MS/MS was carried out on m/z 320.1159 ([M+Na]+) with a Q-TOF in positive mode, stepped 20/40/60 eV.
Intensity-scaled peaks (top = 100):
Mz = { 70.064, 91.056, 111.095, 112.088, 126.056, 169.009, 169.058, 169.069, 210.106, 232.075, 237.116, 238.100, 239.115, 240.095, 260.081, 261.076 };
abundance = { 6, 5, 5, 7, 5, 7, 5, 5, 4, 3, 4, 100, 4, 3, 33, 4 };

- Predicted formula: C12H19N5O2S
- Suggested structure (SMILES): c1(C(C)C)nnc(SC(C)C(=O)NC(N)=O)n1C1CC1
